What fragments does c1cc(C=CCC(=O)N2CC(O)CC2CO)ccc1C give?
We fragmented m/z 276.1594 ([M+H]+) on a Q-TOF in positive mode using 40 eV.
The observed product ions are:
80.0501	3 "C5H6N+"
82.0293	2 "C4H4NO+"
82.0656	19 "C5H8N+"
91.0550	25 "C7H7+"
98.0604	2 "C5H8NO+"
100.0765	26 "C5H10NO+"
105.0708	4 "C8H9+"
115.0554	7 "C9H7+"
116.0627	14 "C9H8+"
118.0872	40 "C5H12NO2+"
129.0706	10 "C10H9+"
131.0864	100 "C10H11+"
141.0709	2 "C11H9+"
